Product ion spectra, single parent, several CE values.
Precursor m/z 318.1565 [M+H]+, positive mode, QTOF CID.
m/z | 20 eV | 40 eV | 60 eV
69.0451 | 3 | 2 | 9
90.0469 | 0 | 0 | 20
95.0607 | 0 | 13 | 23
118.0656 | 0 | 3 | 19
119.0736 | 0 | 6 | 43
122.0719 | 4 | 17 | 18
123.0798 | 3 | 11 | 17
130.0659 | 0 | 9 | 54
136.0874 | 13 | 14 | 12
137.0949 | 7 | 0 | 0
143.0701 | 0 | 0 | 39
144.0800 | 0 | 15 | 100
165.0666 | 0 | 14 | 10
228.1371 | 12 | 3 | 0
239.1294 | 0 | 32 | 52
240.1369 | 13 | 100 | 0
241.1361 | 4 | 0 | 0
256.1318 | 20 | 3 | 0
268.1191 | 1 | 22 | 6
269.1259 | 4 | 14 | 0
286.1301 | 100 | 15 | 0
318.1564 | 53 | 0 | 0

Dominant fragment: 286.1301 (C14H16N5O2+) at low energy, 144.0800 (C10H10N+) at high energy.
1. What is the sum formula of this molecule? C15H19N5O3
2. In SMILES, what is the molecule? [O-][N+](=O)c1ccc(NC2CCc3nc(COC)nn3C2)cc1C
3. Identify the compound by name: 2-(methoxymethyl)-N-(3-methyl-4-nitrophenyl)-5H,6H,7H,8H-[1,2,4]triazolo[1,5-a]pyridin-6-amine
